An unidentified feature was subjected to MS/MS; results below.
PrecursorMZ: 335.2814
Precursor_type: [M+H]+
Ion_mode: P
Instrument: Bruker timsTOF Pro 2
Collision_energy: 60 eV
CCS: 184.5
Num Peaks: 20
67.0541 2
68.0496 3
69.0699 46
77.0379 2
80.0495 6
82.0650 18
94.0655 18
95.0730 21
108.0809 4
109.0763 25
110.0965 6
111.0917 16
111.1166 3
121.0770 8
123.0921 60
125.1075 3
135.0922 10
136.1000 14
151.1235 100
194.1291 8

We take [M+H]+, so the intact neutral weighs 335.2814 - 1.0073 = 334.2741 Da.
The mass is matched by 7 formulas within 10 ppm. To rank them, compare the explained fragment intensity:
C19H34N4O +2.6 ppm, 99%
C12H31FN10 +7.2 ppm, 36%
C16H35FN4O2 -0.8 ppm, 21%
C17H39N2O2P -2.4 ppm, 19%
C16H38N4OS -7.5 ppm, 13%
We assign C19H34N4O, which fits the MS/MS peaks best (+2.6 ppm; RDBE = 5).
Going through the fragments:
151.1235 C9H15N2+, loss of C10H20N2O
123.0921 C7H11N2+, loss of C12H24N2O
109.0763 C6H9N2+, loss of C13H26N2O
95.0730 C6H9N+, loss of C13H26N3O
69.0699 C5H9+, loss of C14H26N4O
Substructures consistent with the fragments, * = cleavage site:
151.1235 *C(C)Cc1c(C)nn(C)c1C
123.0921 *Cc1c(C)nn(C)c1C
109.0763 *c1c(C)nn(C)c1C
69.0699 *CCCCC*
The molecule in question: 1-(1-cyclohexylethyl)-1-methyl-3-[1-(1,3,5-trimethyl-1H-pyrazol-4-yl)propan-2-yl]urea (C19H34N4O), SMILES Cc1nn(C)c(C)c1CC(C)NC(=O)N(C)C(C)C1CCCCC1.
